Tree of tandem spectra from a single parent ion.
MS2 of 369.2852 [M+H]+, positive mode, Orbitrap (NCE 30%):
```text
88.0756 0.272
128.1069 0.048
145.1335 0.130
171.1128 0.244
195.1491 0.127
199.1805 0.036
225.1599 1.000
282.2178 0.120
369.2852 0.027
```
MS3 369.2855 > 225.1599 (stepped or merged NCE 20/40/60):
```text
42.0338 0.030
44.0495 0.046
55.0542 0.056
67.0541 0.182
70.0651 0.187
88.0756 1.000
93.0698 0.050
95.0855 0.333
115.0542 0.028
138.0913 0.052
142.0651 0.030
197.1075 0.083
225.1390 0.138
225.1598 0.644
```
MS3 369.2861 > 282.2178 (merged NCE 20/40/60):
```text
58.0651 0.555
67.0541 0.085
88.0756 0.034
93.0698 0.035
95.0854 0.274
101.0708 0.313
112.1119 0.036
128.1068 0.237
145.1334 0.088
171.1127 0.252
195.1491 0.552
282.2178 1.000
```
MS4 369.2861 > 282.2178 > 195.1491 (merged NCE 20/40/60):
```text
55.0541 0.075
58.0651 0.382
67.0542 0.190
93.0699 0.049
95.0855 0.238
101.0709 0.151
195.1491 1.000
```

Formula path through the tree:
C19H37N4O3+ -(C7H16N2O)-> C12H21N2O2+
C19H37N4O3+ -(C4H9NO)-> C15H28N3O2+ -(C4H9NO)-> C11H19N2O+
Q: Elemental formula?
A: C19H36N4O3
Q: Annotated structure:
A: CC(CNC(=O)NCC1(N2CCOCC2)CCCCC1)N1CCOCC1
